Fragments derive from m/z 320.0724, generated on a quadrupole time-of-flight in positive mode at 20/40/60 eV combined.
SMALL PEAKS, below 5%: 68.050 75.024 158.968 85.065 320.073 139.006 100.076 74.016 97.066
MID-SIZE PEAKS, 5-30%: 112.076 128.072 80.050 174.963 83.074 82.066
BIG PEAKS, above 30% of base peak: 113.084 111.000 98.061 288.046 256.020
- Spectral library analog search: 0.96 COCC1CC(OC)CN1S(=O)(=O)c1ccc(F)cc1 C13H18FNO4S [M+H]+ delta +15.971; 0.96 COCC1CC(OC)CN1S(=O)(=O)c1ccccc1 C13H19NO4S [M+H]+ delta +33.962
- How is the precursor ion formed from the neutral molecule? [M+H]+
- Composition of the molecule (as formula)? C13H18ClNO4S
- Peak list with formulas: 113.084 C6H11NO+, 111.000 C6H4Cl+, 98.061 C5H8NO+
- Calculate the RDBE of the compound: 5
- Can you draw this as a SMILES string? COCC1CC(OC)CN1S(=O)(=O)c1cccc(Cl)c1
